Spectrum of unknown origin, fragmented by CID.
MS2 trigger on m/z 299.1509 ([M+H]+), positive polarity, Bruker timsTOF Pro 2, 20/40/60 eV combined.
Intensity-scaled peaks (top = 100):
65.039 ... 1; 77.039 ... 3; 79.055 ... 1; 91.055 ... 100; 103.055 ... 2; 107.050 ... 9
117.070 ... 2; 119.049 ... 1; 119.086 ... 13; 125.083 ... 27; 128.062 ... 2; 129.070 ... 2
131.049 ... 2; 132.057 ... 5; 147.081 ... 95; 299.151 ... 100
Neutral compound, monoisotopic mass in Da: 298.1430. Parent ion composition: C16H19N4O2+. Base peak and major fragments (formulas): 147.081 C10H11O+, 125.083 C5H9N4+, 119.086 C9H11+, 107.050 C7H7O+, 91.055 C7H7+. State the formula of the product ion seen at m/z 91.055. C7H7+. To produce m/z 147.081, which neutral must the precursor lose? C6H8N4O. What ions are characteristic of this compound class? 77.039 = phenyl. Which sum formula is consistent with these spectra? C16H18N4O2. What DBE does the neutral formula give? 10. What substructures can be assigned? amide; benzene ring. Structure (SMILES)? CC1(C(=O)Nc2nncn2C2CC2)CCOc2ccccc21.
